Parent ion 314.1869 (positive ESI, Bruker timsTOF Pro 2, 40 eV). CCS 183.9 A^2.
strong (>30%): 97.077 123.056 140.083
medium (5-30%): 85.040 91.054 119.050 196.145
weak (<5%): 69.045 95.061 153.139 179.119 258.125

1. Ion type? [M+H]+
2. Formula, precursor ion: C18H24N3O2+
3. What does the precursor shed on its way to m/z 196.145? C8H6O
4. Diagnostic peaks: 91.054 = benzyl/tropylium
5. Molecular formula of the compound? C18H23N3O2
6. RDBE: 9
7. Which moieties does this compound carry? amide, benzene ring, pyrazole
8. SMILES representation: C(=O)(NC1COc2ccccc21)c1cnn(CC(C)C)c1CC
